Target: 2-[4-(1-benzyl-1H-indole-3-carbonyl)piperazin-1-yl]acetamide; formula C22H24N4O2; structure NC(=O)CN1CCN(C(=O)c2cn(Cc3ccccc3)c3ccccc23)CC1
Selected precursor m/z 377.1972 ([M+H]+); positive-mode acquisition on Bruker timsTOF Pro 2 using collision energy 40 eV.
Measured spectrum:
mz,intensity,formula
91.0544,100,C7H7+
206.0974,5,C15H12N+
234.0920,84,C16H12NO+
CCS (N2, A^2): 200.0
